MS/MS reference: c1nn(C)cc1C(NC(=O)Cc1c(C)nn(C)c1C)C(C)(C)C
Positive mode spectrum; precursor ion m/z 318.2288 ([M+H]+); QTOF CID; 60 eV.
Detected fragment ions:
68.0494 / 3; 82.0656 / 17 "C5H8N+"; 83.0605 / 8 "C4H7N2+"; 94.0651 / 2 "C6H8N+"
95.0605 / 24 "C5H7N2+"; 109.0763 / 21 "C6H9N2+"; 121.0758 / 4 "C7H9N2+"; 123.0920 / 100 "C7H11N2+"
151.0876 / 2 "C8H11N2O+"; 151.1230 / 3 "C9H15N2+"; 168.1137 / 6 "C8H14N3O+"
Ion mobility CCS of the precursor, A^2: 185.5
